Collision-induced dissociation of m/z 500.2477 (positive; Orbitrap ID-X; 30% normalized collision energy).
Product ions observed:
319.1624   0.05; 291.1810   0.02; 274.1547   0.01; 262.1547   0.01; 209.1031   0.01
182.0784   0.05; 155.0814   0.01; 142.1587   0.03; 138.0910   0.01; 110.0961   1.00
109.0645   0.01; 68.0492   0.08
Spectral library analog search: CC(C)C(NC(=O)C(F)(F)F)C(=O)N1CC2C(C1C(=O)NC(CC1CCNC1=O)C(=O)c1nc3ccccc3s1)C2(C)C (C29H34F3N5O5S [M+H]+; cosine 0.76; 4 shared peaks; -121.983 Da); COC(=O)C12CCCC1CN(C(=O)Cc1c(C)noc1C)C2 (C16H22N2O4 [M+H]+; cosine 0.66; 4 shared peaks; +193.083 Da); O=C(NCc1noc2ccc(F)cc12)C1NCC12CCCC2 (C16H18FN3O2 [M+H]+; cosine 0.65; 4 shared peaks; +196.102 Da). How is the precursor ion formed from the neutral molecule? [M+H]+. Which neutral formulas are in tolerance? C23H32F3N5O4 (-0.4 ppm), C22H40Cl2F5NO (-0.6 ppm), C30H39Cl2NO (-0.9 ppm), C17H33F3N9O3P (+1.6 ppm); 94 CHNOPSFCl formulas within 5 ppm. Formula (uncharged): C23H32F3N5O4. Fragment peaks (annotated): 182.0784 C7H11F3NO+; 110.0961 C7H12N+; 68.0492 C4H6N+. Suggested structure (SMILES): CC(C)(C)C(NC(=O)C(F)(F)F)C(=O)N1CC2C(C1C(=O)NC(C#N)CC1CCNC1=O)C2(C)C. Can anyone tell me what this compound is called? Nirmatrelvir.
